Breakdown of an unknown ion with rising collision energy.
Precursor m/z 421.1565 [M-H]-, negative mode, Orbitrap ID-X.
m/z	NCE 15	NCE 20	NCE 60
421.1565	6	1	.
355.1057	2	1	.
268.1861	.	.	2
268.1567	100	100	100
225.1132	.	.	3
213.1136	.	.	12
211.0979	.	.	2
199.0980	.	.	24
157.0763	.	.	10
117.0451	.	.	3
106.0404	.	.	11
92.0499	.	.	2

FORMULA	C22H23ClN6O
SMILES	Cc1cc(Nc2ccccc2)nc(N2CCN(C(=O)Nc3ccc(Cl)cc3)CC2)n1
NAME	N-(4-CHLOROPHENYL)-4-[4-METHYL-6-(PHENYLAMINO)PYRIMIDIN-2-YL]PIPERAZINE-1-CARBOXAMIDE
